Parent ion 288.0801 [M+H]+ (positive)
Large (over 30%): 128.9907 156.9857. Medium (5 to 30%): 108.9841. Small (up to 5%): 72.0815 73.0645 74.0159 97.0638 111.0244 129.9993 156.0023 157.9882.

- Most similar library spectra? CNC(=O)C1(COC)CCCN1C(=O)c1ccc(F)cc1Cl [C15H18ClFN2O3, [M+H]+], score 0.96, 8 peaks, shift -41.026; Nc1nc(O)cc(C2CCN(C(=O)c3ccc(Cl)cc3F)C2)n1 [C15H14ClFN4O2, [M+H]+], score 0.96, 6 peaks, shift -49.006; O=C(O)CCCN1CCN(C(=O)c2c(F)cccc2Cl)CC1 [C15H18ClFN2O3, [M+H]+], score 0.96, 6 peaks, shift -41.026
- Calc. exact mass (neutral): 287.0724
- Formula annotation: C13H15ClFNO3
- Structure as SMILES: CCC(C)(CC(=O)O)NC(=O)c1ccc(Cl)cc1F
- Which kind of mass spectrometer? Bruker timsTOF Pro 2
- CE: 60 eV
- Collision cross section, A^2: 160.0
